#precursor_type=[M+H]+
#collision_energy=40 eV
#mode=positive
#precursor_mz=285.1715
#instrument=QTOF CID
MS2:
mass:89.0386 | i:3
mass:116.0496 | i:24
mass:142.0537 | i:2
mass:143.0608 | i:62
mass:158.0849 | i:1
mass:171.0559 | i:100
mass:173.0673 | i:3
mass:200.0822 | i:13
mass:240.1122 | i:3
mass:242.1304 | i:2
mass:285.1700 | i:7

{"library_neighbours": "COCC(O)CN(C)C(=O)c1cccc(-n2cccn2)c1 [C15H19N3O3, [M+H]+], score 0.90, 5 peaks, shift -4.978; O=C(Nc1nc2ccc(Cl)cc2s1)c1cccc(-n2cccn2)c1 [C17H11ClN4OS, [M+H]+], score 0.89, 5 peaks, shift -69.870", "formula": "C16H20N4O", "smiles": "CNCC1CCN(C(=O)c2ccc(-n3ccnc3)cc2)C1"}
